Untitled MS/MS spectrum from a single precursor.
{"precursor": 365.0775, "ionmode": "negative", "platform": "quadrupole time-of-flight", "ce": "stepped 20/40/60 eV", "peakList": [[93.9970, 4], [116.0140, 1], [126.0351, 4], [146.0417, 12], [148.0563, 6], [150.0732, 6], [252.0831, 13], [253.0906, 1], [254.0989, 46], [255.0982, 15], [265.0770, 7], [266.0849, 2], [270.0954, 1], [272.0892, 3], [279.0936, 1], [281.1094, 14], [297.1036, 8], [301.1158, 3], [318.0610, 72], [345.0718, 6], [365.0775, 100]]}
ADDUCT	[M-H]-
FORMULA	C17H16F2N2O3S
SMILES	CNS(=O)(=O)c1cc(C(=O)N2CCCc3cc(F)ccc32)ccc1F
